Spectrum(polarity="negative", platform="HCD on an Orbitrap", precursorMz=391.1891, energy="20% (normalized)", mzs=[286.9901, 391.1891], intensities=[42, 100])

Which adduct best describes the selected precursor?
[M-H]-
Formula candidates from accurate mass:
C21H24N6O2 (+0.8 ppm), C13H25F5N6O2 (+1.2 ppm), C18H28ClF3N4 (+2.3 ppm), C26H29FS (-2.6 ppm), C18H30F2N2O3S (+4.7 ppm); 43 CHNOPSFCl formulas within 5 ppm
Candidate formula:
C21H24N6O2
